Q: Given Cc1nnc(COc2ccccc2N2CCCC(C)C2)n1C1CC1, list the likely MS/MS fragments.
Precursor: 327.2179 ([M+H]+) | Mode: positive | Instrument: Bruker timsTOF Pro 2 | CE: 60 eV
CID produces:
# peak_mz,relative abundance,label
93.0341,9,C6H5O+
120.0449,100,C7H6NO+
122.0690,85,
134.0610,16,C8H8NO+
146.0611,12,C9H8NO+
147.0676,10,
148.0763,21,C9H10NO+
160.0761,10,C10H10NO+
162.0921,23,C10H12NO+
174.0919,10,C11H12NO+
190.1231,59,C12H16NO+
